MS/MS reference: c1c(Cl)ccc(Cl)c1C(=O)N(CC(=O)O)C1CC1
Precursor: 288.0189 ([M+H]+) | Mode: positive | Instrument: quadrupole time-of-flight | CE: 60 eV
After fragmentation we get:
| m/z | rel. int. |
|---|---|
| 74.016 | 7 |
| 108.985 | 71 |
| 144.961 | 100 |
| 172.964 | 30 |
